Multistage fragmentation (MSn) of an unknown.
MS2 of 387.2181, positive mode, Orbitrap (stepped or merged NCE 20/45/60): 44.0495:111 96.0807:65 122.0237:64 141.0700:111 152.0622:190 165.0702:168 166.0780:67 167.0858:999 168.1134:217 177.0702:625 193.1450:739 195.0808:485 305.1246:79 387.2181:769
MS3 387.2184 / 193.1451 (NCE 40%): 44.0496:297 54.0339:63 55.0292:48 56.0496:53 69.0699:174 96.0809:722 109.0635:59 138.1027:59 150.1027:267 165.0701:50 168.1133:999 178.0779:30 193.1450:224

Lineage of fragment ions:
C24H27N4O+, minus C14H10O gives C10H17N4+
Ion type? [M+H]+
Formula: C24H26N4O
Deduced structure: O=C(C1CC1c1ccc2ccccc2c1)N1CCn2c(nnc2C2CCCC2)C1
Title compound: 3-cyclopentyl-7-[2-(naphthalen-2-yl)cyclopropanecarbonyl]-5H,6H,7H,8H-[1,2,4]triazolo[4,3-a]pyrazine
